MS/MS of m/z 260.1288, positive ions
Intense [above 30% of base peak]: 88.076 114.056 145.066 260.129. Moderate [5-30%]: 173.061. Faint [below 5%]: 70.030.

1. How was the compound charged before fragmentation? [M+H]+
2. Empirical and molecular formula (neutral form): C15H17NO3
3. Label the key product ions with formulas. 173.061 C11H9O2+; 145.066 C10H9O+; 114.056 C5H8NO2+; 88.076 C4H10NO+
4. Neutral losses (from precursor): C4H9NO (morpholine) to 173.061
5. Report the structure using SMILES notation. Cc1ccc2c(CC(=O)N3CCOCC3)coc2c1
6. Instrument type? Bruker timsTOF Pro 2
7. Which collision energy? 20 eV
8. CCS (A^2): 159.5
